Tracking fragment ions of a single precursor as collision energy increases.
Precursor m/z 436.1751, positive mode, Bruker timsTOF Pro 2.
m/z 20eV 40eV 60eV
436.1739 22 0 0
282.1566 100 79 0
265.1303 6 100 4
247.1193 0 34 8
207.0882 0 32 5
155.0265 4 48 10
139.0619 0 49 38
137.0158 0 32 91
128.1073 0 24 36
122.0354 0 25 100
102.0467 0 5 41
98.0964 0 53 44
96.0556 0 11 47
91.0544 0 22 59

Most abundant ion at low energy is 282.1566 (C12H20N5O3+); at high energy it is 122.0354 (C5H4N3O+).
ADDUCT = [M+H]+
FRAGMENTS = 282.1566 C12H20N5O3+; 265.1303 C12H17N4O3+; 247.1193 C12H15N4O2+; 207.0882 C9H11N4O2+; 155.0265 C8H8ClO+; 139.0619 C5H7N4O+; 137.0158 C8H6Cl+; 128.1073 C7H14NO+
FORMULA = C20H26ClN5O4
SMILES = CC1CN(C(=O)Cn2cc(NC(=O)NC(CO)c3ccc(Cl)cc3)cn2)CC(C)O1
